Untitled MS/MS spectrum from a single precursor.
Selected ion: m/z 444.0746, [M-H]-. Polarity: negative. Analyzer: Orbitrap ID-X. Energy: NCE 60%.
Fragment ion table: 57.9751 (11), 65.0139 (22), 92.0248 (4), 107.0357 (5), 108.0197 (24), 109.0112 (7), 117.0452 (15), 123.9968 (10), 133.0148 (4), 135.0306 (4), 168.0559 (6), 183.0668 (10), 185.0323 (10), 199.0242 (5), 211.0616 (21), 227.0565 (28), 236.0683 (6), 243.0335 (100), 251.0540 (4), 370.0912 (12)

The [M-H]- assignment implies a neutral mass of 444.0746 + 1.0073 = 445.0819 Da.
Entry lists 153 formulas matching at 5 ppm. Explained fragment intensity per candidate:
C13H22F2N5O4PS2 0.0 ppm, 100%
C20H14F3N5O2S -0.3 ppm, 100%
C14H16FN7O7S +0.6 ppm, 100%
C12H18F3N7O4S2 +1.1 ppm, 100%
Fragment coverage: C20H14F3N5O2S equals C14H16FN7O7S. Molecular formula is C20H14F3N5O2S (-0.3 ppm, RDBE 15).
Annotated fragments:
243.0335 C11H7N4OS-, loss of C9H6F3NO
135.0306 C5H3N4O-, loss of C15H10F3NOS
107.0357 C4H3N4-, loss of C16H10F3NO2S
57.9751 CNS-, loss of C19H13F3N4O2
Assign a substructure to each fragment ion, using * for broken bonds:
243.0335 *Sc1nc2[nH]ncc2c(=O)n1-c1ccccc1
135.0306 *c1nc2[nH]ncc2c(=O)n1*
With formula C20H14F3N5O2S, the structure that explains the spectrum is O=C(CSc1nc2[nH]ncc2c(=O)n1-c1ccccc1)Nc1cccc(C(F)(F)F)c1.
